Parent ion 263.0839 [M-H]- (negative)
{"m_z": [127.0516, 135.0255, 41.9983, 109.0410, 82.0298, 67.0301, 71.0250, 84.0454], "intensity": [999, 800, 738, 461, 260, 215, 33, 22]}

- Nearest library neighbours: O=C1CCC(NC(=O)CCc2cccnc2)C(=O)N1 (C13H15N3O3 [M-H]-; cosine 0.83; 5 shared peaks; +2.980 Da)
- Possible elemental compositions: C13H13FN2O3 (+0.6 ppm), C11H15F3N2S (+1.4 ppm), C8H16F4N2OS (-2.9 ppm), C8H14ClFN6O (+3.8 ppm); 15 CHNOPSFCl formulas within 5 ppm
- Give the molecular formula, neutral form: C13H13FN2O3
- Proposed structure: O=C1CCC(NC(=O)Cc2ccc(F)cc2)C(=O)N1
- Instrument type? Orbitrap ID-X
- Energy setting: NCE 60
